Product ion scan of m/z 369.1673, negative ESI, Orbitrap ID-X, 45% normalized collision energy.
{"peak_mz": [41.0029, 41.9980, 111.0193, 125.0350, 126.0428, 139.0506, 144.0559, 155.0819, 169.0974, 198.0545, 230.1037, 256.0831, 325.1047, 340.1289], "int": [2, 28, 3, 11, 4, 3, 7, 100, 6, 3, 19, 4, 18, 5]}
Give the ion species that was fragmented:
[M-H]-
Candidate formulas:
C13H31ClN6S2 (+1.5 ppm), C18H22N6O3 (-2.1 ppm), C26H26S (-2.6 ppm), C12H27ClN6O5 (+3.9 ppm), C11H27N6O6P (+4.3 ppm); 38 CHNOPSFCl formulas within 5 ppm
Neutral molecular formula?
C18H22N6O3
Predicted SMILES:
CCC1(CC)NC(=O)N(CC(=O)NCc2ccnc(-n3ccnc3)c2)C1=O
